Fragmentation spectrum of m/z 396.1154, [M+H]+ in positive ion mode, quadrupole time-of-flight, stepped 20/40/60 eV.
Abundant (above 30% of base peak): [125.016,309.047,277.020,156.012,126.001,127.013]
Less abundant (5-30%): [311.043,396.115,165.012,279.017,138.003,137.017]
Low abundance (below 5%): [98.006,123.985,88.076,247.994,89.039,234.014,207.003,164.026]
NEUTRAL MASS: 395.1070
PRECURSOR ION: C18H23ClN3O3S+
NEUTRAL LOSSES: C4H9NO (morpholine) to 309.047
DIAGNOSTIC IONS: 125.016 = chlorobenzyl
FORMULA: C18H22ClN3O3S
GROUPS: amide; methoxy; tertiary amine; benzene ring; morpholine; thiazole; aryl chloride
SMILES: COCc1ncsc1C(=O)NCC(c1ccc(Cl)cc1)N1CCOCC1
